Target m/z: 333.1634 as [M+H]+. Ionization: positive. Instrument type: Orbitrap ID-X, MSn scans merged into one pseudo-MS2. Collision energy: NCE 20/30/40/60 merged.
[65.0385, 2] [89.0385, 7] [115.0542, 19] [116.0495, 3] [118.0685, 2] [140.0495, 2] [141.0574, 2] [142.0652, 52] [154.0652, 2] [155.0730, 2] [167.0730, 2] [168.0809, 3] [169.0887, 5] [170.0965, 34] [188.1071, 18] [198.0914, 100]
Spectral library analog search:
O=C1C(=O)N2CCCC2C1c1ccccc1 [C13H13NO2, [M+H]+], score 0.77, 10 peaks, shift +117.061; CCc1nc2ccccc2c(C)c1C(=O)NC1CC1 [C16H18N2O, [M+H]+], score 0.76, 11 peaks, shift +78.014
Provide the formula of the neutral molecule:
C18H24N2O2S
Key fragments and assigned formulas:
198.0914 C13H12NO+, 170.0965 C12H12N+, 142.0652 C10H8N+
Tentative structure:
CSCCC(CO)NC(=O)c1ccc2[nH]c3c(c2c1)CCCC3
Putative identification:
EiM08-40300
